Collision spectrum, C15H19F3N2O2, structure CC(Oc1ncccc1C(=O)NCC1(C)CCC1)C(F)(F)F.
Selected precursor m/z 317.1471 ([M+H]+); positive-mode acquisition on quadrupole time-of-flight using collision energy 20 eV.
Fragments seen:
83.0861 20 C6H11+
122.0242 49 C6H4NO2+
139.0507 22 C6H7N2O2+
218.0429 831 C9H7F3NO2+
235.0698 691 C9H10F3N2O2+
317.1478 999 C15H20F3N2O2+
Collision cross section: 168.4
